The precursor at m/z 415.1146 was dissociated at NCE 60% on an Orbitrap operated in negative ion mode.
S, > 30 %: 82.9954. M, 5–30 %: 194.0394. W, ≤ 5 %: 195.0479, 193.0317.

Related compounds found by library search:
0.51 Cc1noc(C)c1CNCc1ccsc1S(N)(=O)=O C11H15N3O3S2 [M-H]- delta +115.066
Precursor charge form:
[M-H]-
Formulas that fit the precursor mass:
C16H24F4N2O2S2 (+0.8 ppm), C15H17N10O3P (-0.9 ppm), C21H24N2O3S2 (-2.3 ppm), C14H30ClN4O2PS2 (-4.2 ppm); 111 CHNOPSFCl formulas within 5 ppm
Formula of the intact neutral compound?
C21H24N2O3S2
Translate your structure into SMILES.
O=C(NC1CC2CC1CN2S(=O)(=O)c1ccc2c(c1)CCCC2)c1cccs1
